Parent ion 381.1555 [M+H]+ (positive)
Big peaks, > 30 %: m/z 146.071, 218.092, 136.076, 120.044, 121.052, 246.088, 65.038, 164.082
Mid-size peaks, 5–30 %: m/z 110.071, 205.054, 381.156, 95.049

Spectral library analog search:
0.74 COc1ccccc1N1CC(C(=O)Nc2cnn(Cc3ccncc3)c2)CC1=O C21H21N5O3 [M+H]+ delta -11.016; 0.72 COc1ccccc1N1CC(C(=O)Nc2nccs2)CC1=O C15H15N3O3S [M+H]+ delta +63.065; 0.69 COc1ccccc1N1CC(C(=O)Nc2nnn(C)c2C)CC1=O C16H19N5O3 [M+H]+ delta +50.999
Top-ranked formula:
C20H20N4O4
Which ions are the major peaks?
246.088 C12H12N3O3+; 218.092 C11H12N3O2+; 164.082 C8H10N3O+; 146.071 C8H8N3+; 136.076 C8H10NO+; 121.052 C7H7NO+; 120.044 C7H6NO+; 65.038 C5H5+
Molecular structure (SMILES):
COc1ccccc1N1CC(C(=O)N2CCC(=O)Nc3ccncc32)CC1=O
Instrument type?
Orbitrap ID-X, MSn scans merged into one pseudo-MS2
CE:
stepped or merged NCE 20/30/40/45/60
